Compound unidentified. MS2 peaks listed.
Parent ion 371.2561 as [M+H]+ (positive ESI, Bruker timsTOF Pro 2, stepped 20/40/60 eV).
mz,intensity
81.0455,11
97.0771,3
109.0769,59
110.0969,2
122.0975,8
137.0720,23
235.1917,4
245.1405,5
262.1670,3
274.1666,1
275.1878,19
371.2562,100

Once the [M+H]+ adduct is accounted for, M = 371.2561 - 1.0073 = 370.2488 Da.
Mass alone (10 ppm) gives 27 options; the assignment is C20H30N6O, error +1.9 ppm, RDBE 9.
My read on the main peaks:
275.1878 C15H23N4O+, loss of C5H8N2
245.1405 C13H17N4O+, loss of C7H14N2
235.1917 C13H23N4+, loss of C7H8N2O
137.0720 C7H9N2O+, loss of C13H22N4
122.0975 C8H12N+, loss of C12H19N5O
109.0769 C6H9N2+, loss of C14H22N4O
81.0455 C4H5N2+, loss of C16H26N4O
Substructures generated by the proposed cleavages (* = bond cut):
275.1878 *CN(C(=O)c1cc(CCC)n[nH]1)C1CC12CCNCC2
235.1917 *N(Cc1nccn1CC)C1CC12CCNCC2
137.0720 *C(=O)c1cc(CCC)n[nH]1
So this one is N-{6-azaspiro[2.5]octan-1-yl}-N-[(1-ethyl-1H-imidazol-2-yl)methyl]-3-propyl-1H-pyrazole-5-carboxamide, C20H30N6O, with SMILES CCCc1cc(C(=O)N(Cc2nccn2CC)C2CC23CCNCC3)[nH]n1.
The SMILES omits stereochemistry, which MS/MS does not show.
